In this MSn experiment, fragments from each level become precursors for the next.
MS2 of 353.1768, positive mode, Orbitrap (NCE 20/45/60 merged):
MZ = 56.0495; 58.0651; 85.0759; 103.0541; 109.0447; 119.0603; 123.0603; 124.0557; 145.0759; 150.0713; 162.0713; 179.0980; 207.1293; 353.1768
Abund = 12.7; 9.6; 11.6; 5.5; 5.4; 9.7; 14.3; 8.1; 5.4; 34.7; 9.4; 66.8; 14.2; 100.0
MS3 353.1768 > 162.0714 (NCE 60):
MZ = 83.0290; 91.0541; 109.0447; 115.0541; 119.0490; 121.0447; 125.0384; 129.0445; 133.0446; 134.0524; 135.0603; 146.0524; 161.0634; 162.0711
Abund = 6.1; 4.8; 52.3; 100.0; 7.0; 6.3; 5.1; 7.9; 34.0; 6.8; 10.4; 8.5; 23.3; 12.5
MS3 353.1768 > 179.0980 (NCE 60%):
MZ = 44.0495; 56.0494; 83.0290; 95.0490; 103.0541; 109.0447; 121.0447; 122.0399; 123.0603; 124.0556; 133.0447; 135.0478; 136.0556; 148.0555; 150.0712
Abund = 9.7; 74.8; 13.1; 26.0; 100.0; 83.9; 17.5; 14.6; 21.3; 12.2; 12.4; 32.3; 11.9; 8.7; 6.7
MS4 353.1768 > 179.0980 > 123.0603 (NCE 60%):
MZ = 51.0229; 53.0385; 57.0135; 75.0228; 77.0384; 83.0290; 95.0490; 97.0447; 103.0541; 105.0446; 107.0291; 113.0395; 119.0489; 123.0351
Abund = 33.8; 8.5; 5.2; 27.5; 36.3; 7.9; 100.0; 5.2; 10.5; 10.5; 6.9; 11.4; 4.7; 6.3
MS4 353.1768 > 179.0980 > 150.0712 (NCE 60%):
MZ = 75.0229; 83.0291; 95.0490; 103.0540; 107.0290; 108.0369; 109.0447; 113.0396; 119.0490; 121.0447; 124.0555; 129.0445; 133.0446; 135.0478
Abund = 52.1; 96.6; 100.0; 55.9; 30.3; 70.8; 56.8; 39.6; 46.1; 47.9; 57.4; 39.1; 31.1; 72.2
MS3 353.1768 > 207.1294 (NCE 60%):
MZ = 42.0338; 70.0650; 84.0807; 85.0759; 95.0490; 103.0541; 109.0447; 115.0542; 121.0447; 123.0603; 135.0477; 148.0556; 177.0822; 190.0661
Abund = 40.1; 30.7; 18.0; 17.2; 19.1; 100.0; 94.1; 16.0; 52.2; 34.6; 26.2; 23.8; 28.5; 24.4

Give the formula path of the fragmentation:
C20H22FN4O+ -(C10H13N3O)-> C10H9FN+
C20H22FN4O+ -(C10H10N2O)-> C10H12FN2+ -(C2H4N2)-> C8H8F+
C20H22FN4O+ -(C10H10N2O)-> C10H12FN2+ -(CH3N)-> C9H9FN+
C20H22FN4O+ -(C8H6N2O)-> C12H16FN2+
- Ion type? [M+H]+
- What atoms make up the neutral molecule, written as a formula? C20H21FN4O
- Structure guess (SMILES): c1cccc2ncn(C(C)C(=O)N3CCNC(c4cccc(F)c4)C3)c12
